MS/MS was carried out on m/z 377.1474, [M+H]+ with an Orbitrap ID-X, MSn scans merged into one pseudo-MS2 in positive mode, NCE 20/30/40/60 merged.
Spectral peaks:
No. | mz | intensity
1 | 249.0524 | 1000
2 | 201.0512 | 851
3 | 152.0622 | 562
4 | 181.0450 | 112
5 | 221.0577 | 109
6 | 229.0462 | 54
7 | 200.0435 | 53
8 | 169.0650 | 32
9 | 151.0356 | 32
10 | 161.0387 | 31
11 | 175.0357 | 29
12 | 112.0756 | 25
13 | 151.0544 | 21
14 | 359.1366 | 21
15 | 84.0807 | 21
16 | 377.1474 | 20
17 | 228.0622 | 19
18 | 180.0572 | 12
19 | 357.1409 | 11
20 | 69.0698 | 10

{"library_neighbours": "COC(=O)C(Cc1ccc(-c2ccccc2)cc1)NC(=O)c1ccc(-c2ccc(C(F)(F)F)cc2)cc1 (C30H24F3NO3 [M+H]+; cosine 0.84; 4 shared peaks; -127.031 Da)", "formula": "C20H19F3N2O2", "fragments": "249.0524 C14H8F3O+, 229.0462 C14H7F2O+, 221.0577 C13H8F3+, 201.0512 C13H7F2+, 200.0435 C13H6F2+, 181.0450 C13H6F+, 169.0650 C12H9O+, 152.0622 C12H8+", "groups": "amide; lactam; benzene ring; trifluoromethyl", "smiles": "c1cc(C(F)(F)F)ccc1-c1ccccc1C(=O)NC1CCCCNC1=O"}
